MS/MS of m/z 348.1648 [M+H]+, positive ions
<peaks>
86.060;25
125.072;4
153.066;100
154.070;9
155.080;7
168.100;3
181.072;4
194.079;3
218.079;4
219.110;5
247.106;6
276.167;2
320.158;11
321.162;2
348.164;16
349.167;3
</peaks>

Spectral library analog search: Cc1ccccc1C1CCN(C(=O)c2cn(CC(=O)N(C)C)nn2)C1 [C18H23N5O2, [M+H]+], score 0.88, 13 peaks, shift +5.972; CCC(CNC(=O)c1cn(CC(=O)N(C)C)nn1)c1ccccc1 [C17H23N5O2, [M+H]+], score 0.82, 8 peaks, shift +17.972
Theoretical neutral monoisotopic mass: 347.1569
Neutral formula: C14H20F3N5O2
Assigned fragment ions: 181.072 C7H9N4O2+; 86.060 C4H8NO+
In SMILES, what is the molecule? CN(C)C(=O)Cn1cc(C(=O)N2CCCCCC2C(F)(F)F)nn1
Which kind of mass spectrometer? Bruker timsTOF Pro 2
Collision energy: 20 eV
Collision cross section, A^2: 176.7
